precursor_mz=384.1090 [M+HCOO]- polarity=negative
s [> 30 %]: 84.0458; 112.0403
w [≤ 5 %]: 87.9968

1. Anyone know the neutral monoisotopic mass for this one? 339.1098
2. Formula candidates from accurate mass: C7H17F4N7O2S (+2.2 ppm), C13H23Cl2N3O3 (-2.5 ppm), C14H18ClN5O3 (+2.9 ppm); 71 CHNOPSFCl formulas within 10 ppm
3. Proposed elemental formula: C14H18ClN5O3
4. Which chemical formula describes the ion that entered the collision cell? C15H19ClN5O5-
5. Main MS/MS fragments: 112.0403 C5H6NO2-, 84.0458 C4H6NO-
6. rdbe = 8
7. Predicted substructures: amide; lactam; pyrazole; aryl chloride
8. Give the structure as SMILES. CNC(=O)C1CC(=O)N(C2CN(C(=O)c3c(Cl)cnn3C)C2)C1
9. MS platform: Bruker timsTOF Pro 2
10. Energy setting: 60 eV
11. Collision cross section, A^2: 185.6
